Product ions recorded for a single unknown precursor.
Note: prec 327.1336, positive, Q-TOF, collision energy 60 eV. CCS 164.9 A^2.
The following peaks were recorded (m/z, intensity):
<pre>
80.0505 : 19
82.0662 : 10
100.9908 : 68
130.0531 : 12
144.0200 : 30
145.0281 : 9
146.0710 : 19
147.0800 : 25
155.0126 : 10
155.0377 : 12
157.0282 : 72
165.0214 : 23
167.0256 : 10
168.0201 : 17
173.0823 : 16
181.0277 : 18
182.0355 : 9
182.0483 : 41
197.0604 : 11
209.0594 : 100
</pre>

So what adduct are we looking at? [M+H]+
Elemental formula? C13H19ClN6O2
Connectivity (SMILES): C12CN(c3ncnc(N)c3Cl)CCC1N(CCOC)C(=O)N2
